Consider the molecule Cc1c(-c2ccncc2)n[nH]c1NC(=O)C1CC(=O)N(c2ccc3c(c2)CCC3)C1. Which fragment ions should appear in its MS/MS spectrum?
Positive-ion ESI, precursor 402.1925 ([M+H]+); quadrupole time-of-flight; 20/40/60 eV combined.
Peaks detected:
30-100%:
257.104, 402.193
5-30%:
117.057, 130.065, 146.095, 201.076, 211.098, 229.108, 269.103
0-5%:
118.065, 132.075, 145.076, 148.076, 158.073, 175.094
